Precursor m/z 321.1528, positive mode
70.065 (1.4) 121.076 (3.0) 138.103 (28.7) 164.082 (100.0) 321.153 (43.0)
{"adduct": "[M+H]+", "formula": "C16H18F2N4O", "rdbe": "9", "name": "N-[2-(2,5-difluorophenyl)ethyl]-3-(1H-pyrazol-1-yl)pyrrolidine-1-carboxamide", "smiles": "O=C(NCCc1cc(F)ccc1F)N1CCC(n2cccn2)C1", "instrument": "Bruker timsTOF Pro 2", "collision_energy": "20 eV", "ccs": "164.1"}
